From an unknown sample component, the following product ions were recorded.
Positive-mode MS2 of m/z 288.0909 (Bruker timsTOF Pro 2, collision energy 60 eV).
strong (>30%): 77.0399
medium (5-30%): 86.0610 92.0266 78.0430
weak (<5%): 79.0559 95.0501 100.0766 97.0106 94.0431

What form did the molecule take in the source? [M+H]+. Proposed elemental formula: C12H17NO5S. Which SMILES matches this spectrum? COc1ccccc1S(=O)(=O)N1CCOCC1CO. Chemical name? [(3R)-4-(2-methoxybenzenesulfonyl)morpholin-3-yl]methanol.
